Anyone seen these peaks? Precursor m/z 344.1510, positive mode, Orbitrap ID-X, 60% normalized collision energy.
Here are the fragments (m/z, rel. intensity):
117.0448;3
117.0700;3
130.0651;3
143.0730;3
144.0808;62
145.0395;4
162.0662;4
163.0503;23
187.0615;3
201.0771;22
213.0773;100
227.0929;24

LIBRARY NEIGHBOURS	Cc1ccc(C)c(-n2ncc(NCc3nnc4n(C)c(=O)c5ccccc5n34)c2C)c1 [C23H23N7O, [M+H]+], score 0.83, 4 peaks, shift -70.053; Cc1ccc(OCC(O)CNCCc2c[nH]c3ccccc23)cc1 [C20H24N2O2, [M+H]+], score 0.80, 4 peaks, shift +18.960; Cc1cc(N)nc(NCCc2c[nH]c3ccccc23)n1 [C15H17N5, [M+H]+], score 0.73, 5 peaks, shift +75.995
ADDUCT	[M+H]+
FORMULA	C20H17N5O
GROUPS	benzene ring, indole, furan, pyrimidine
SMILES	c1coc(-c2ccnc3nc(CCCc4c[nH]c5ccccc45)nn23)c1
NAME	7-(2-furyl)-2-[3-(1H-indol-3-yl)propyl][1,2,4]triazolo[1,5-a]pyrimidine
